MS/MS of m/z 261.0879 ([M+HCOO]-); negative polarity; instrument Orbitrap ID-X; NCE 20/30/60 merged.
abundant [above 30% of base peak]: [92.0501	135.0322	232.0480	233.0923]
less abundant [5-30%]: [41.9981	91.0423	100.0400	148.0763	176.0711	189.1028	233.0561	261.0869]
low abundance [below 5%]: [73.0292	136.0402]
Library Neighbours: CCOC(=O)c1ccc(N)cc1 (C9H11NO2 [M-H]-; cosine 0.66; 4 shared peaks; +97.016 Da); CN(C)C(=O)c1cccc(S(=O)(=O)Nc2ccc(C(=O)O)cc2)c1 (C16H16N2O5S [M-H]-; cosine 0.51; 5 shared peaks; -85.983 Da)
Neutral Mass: 216.0899
Candidate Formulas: C12H12N2O2 (-0.8 ppm), C9H16ClF3 (+2.0 ppm), C7H13ClN6 (+3.1 ppm)
Formula: C12H12N2O2
Fragments: 189.1028 C11H13N2O-
Rdbe: 8
Groups: carboxylic acid, benzene ring, pyrazole
Smiles: c1c(C)nn(-c2cccc(C(=O)O)c2)c1C
